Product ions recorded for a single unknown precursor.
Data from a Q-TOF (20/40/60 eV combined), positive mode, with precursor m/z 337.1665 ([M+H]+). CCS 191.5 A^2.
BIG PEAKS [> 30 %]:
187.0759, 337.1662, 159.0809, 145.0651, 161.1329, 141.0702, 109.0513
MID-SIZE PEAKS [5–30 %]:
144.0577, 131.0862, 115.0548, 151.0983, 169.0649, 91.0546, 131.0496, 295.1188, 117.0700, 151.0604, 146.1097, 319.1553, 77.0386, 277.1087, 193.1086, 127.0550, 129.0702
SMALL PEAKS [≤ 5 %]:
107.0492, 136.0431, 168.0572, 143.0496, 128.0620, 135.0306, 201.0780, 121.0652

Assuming [M+H]+, what neutral mass results? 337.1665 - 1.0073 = 336.1592 Da.
For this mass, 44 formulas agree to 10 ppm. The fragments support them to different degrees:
C19H20N4O2 +1.8 ppm, 99%
C14H21ClN8 +4.3 ppm, 98%
C12H17FN10O +6.4 ppm, 100%
Although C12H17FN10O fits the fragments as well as C19H20N4O2 does, the formula is C19H20N4O2 (+1.8 ppm, RDBE 12).
Identify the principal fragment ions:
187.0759 C12H11O2+, loss of C7H10N4
159.0809 C11H11O+, loss of C8H10N4O
151.0983 C7H11N4+, loss of C12H10O2
145.0651 C10H9O+, loss of C9H12N4O
144.0577 C8H6N3+, loss of C11H15NO2
141.0702 C11H9+, loss of C8H12N4O2
131.0862 C10H11+, loss of C9H10N4O2
115.0548 C9H7+, loss of C10H14N4O2
109.0513 C4H5N4+, loss of C15H16O2
Substructure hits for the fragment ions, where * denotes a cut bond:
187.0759 *C(=O)C1CC12CCOc1ccccc12
159.0809 *C1CC12CCOc1ccccc12
151.0983 *Nc1nn(C(C)C)cc1C#N
145.0651 *CC1(*)CCOc2ccccc21
Correct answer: CC(C)n1cc(C#N)c(NC(=O)C2CC23CCOc2ccccc23)n1 with formula C19H20N4O2
